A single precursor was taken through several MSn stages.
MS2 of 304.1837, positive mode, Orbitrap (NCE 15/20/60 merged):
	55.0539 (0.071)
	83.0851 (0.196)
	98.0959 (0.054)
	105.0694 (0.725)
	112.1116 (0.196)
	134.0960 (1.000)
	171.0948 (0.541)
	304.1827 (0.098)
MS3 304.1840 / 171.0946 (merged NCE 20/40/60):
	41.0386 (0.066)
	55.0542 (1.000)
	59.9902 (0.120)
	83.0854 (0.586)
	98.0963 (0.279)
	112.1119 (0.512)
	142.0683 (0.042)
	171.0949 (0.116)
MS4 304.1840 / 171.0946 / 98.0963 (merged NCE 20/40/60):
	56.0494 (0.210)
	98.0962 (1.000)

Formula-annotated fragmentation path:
C17H26N3S+, minus C9H11N gives C8H15N2S+, minus C2H3NS gives C6H12N+
1. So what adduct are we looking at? [M+H]+
2. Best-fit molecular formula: C17H25N3S
3. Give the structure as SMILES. S=C1NCN(CCc2ccccc2)CN1C1CCCCC1
